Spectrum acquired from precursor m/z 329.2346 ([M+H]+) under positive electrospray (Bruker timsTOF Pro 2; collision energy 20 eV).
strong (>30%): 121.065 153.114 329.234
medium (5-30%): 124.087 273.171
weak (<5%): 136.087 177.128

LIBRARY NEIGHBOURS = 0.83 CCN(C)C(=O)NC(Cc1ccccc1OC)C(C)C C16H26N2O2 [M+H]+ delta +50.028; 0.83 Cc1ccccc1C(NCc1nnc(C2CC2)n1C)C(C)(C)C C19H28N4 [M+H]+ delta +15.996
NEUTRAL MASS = 328.2263
CANDIDATE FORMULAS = C11H30ClFN8 (+2.2 ppm), C19H28N4O (+3.1 ppm), C19H36S2 (+4.5 ppm); 13 CHNOPSFCl formulas within 10 ppm
FORMULA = C19H28N4O
PRECURSOR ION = C19H29N4O+
RDBE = 8
SMILES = C1CCn2c(nnc2CNC(C)c2ccc(OC(C)(C)C)cc2)C1
NAME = {1-[4-(tert-butoxy)phenyl]ethyl}({5H,6H,7H,8H-[1,2,4]triazolo[4,3-a]pyridin-3-yl}methyl)amine
